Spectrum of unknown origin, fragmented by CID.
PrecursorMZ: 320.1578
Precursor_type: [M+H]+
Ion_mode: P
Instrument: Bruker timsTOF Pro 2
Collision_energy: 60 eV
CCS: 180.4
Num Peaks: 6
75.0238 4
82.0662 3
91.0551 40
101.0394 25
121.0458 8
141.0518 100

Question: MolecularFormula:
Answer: C17H19F2N3O
Question: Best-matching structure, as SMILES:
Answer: FC(F)c1cccc(CN2CCC(Oc3cnccn3)CC2)c1
